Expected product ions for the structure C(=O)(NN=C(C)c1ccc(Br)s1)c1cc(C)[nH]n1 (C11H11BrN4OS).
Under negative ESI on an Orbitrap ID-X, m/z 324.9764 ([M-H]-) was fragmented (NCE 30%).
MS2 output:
m/z 78.9187 : 79 (Br-), 137.0180 : 83 (C6H5N2S-), 160.9068 : 35 (C4H2BrS-), 185.0835 : 40, 189.0382 : 100, 190.0335 : 25, 202.0209 : 88, 245.0507 : 55 (C11H9N4OS-)
